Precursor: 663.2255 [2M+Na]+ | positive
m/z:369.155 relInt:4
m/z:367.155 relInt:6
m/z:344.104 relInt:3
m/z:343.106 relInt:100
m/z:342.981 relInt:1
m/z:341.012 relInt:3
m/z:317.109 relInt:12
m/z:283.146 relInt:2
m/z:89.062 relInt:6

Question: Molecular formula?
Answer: C16H17FN2O4
Question: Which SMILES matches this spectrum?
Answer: COc1cc(C(=O)NCC2CCOC2c2ccc(F)cc2)on1
Question: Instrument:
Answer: Bruker timsTOF Pro 2
Question: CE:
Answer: 40 eV
Question: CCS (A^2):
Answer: 245.6
